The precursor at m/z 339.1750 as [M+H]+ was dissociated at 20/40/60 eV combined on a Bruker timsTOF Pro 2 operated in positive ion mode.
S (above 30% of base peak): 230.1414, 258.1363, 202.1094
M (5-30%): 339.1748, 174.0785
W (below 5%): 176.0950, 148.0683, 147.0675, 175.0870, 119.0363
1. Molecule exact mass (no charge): 338.1667
2. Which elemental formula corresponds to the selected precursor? C15H21F2N6O+
3. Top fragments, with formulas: 258.1363 C13H16N5O+
4. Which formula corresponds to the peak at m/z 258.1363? C13H16N5O+
5. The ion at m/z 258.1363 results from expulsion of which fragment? C2H5F2N
6. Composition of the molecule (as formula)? C15H20F2N6O
7. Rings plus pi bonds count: 8
8. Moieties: amide; piperidine; imidazole; pyrimidine
9. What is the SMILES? CCn1cnc2c(N3CCCCC3C(=O)NCC(F)F)ncnc21
